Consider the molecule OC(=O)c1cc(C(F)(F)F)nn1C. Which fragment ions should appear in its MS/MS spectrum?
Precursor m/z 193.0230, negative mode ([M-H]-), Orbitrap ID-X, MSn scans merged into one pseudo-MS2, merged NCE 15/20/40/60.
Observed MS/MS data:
54.0347:27 64.0065:47 65.0143:48 68.9955:100 79.0300:49 109.0094:4 129.0156:2 129.0267:8 149.0327:68 193.0225:8
